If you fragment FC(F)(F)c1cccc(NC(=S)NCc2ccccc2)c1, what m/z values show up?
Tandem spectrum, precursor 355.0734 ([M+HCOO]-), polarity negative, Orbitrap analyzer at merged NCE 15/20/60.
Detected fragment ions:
309.068 999 C15H12F3N2S-
160.037 299 C7H5F3N-
148.022 132 C8H6NS-
